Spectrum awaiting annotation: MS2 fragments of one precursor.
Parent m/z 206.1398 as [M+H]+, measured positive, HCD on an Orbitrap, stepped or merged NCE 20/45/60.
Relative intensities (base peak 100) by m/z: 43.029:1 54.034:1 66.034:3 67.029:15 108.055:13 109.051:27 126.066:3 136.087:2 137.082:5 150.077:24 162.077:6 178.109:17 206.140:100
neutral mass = 205.1327
precursor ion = C10H16N5+
fragments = 178.109 C8H12N5+; 162.077 C7H8N5+; 150.077 C6H8N5+
neutral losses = C2H4 (ethylene) to 178.109
formula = C10H15N5
rdbe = 6
class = Triazolopyrimidines
groups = aniline nitrogen, pyrimidine
smiles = CCN(CC)c1cc(C)nc2ncnn12
name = trapidil
